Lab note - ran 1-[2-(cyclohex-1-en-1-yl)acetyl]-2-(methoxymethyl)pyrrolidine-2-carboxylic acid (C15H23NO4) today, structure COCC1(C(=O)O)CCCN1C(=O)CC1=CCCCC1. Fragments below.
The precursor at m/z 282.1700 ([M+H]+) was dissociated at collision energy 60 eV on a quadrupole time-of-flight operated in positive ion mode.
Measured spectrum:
# MZ | Relative intensity | ion
67.0546 | 142 | C5H7+
80.0500 | 96 | C5H6N+
82.0655 | 1000 | C5H8N+
93.0703 | 169 | C7H9+
95.0859 | 452 | C7H11+
100.0759 | 99 | C5H10NO+
110.0604 | 197 | C6H8NO+
114.0917 | 624 | C6H12NO+
